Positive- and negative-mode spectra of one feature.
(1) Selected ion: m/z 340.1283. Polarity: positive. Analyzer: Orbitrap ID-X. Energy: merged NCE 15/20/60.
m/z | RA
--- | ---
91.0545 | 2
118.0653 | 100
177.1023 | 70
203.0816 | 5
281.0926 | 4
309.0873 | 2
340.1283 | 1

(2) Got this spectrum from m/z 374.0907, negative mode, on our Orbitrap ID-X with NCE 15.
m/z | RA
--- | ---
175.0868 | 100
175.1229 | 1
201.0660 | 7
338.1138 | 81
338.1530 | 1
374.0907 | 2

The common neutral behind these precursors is 339.1210 from 340.1283 as [M+H]+; 339.1213 from 374.0907 as [M+Cl]-.
Question: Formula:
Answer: C18H17N3O4
Question: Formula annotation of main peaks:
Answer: from the [M+H]+ precursor, 281.0926 C16H13N2O3+; 203.0816 C11H11N2O2+; 177.1023 C10H13N2O+; 118.0653 C8H8N+
Question: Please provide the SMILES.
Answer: CNC(=O)C1Cc2ccccc2N1C(=O)Nc1ccc2c(c1)OCO2
